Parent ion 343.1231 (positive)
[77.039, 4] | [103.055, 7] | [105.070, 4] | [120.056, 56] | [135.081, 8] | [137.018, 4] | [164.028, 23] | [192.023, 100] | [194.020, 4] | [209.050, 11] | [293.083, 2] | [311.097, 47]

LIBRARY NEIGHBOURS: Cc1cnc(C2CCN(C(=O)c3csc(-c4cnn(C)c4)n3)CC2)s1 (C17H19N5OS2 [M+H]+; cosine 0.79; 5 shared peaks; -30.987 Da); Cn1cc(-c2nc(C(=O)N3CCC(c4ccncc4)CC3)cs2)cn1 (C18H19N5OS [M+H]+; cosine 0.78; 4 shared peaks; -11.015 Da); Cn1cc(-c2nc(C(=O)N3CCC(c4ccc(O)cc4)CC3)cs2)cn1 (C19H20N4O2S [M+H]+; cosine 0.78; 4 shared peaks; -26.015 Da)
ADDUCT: [M+H]+
FORMULA: C17H18N4O2S
FRAGMENTS: 311.097 C16H15N4OS+, 209.050 C8H9N4OS+, 192.023 C8H6N3OS+, 164.028 C7H6N3S+, 137.018 C6H5N2S+, 135.081 C9H11O+, 105.070 C8H9+, 103.055 C8H7+
DIAGNOSTIC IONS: 77.039 = phenyl
SMILES: COC(CNC(=O)c1csc(-c2cnn(C)c2)n1)c1ccccc1
NAME: N-(2-methoxy-2-phenylethyl)-2-(1-methyl-1H-pyrazol-4-yl)-1,3-thiazole-4-carboxamide
INSTRUMENT: Bruker timsTOF Pro 2
COLLISION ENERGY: stepped 20/40/60 eV
CCS: 182.7
